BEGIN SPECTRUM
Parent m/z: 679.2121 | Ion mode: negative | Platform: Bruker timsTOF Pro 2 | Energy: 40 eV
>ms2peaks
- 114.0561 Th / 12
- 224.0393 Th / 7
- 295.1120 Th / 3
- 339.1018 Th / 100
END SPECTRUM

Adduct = [2M-H]-
Neutral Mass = 340.1093
Precursor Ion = C30H39N4O10S2-
Fragments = 339.1018 C15H19N2O5S-; 295.1120 C14H19N2O3S-; 224.0393 C10H10NO3S-; 114.0561 C5H8NO2-
Formula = C15H20N2O5S
Rdbe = 7
Groups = carboxylic acid; amide; sulfonamide; benzene ring; pyrrolidine
Smiles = CNS(=O)(=O)c1ccc(CCC(=O)N2CCCC2C(=O)O)cc1
Name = (2R)-1-{3-[4-(methylsulfamoyl)phenyl]propanoyl}pyrrolidine-2-carboxylic acid
